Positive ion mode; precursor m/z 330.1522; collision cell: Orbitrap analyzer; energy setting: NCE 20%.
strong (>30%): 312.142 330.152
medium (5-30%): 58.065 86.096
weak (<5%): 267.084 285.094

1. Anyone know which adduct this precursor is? [M+H]+
2. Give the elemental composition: C19H23NO2S
3. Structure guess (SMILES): CN(C)CCCOc1ccc2c(c1)Sc1ccccc1CC2O
